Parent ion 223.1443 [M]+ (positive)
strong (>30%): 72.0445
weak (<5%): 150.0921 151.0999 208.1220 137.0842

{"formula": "C12H19N2O2+", "fragments": "150.0921 C9H12NO+; 72.0445 C3H6NO+", "class": "Phenoxy compounds", "name": "Neostigmine", "smiles": "CN(C)C(=O)Oc1cccc([N+](C)(C)C)c1", "instrument": "Orbitrap ID-X", "collision_energy": "NCE 60%"}
